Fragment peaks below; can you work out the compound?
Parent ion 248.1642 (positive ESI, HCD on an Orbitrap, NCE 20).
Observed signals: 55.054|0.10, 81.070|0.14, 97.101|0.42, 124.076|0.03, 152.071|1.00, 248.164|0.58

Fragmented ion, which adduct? [M+H-H2O]+
Determine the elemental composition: C15H23NO3
Structure, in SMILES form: CC1CCC(NC(=O)C2CC=CCC2C(=O)O)CC1
